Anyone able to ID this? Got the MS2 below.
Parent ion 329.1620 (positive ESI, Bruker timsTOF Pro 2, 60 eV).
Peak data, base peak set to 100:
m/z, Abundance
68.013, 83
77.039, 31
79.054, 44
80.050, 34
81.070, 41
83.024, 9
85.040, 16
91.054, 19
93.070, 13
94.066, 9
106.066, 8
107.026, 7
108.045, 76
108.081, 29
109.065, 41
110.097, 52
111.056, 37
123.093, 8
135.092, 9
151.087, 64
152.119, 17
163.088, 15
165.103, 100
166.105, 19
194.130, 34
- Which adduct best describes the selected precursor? [M+H]+
- Elemental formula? C17H20N4O3
- Tentative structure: Cc1nnc(C23CCCC2CN(C(=O)c2conc2C2CC2)C3)o1
